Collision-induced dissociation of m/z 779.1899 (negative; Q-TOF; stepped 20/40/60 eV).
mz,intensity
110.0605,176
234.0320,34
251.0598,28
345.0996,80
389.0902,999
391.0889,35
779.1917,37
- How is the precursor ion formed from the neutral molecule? [2M-H]-
- Mass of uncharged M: 390.0982
- Formula: C19H19ClN2O5
- SMILES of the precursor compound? Cc1oc(CNC(=O)C2CC(=O)N(C)C2c2cccc(Cl)c2)cc1C(=O)O
